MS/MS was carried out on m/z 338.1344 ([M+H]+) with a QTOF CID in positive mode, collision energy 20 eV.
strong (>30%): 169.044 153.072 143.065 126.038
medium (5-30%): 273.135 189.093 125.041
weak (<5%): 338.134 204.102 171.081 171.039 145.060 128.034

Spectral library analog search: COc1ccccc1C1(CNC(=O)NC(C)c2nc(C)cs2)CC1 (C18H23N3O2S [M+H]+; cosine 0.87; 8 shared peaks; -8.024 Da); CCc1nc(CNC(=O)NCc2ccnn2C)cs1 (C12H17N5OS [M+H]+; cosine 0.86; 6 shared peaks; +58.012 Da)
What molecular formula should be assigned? C16H20FN3O2S
Fragment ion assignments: 153.072 C9H10FO+, 125.041 C7H6FO+
Detected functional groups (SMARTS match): urea, benzene ring, thiazole, aryl fluoride
Proposed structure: c1nc(CNC(=O)NCc2ccc(OCC)c(F)c2)sc1CC
